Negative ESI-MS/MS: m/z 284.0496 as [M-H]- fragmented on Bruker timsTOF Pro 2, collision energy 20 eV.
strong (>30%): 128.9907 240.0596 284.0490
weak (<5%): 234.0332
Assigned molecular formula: C13H13ClFNO3
SMILES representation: CC1(C(=O)O)CCN(C(=O)c2cc(Cl)ccc2F)C1
